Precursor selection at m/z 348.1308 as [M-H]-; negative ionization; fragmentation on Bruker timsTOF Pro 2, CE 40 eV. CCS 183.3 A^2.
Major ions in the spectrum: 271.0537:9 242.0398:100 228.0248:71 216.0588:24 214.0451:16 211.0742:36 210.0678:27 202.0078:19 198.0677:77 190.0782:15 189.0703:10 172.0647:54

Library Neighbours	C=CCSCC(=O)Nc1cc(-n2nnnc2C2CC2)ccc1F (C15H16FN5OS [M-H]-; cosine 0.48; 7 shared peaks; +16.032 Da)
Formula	C16H20FN5OS
Fragments	271.0537 C12H9N5OS-
Groups	amide; thioether; benzene ring; aryl fluoride
Smiles	CC(C)(C)SCC(=O)Nc1cc(-n2nnnc2C2CC2)ccc1F
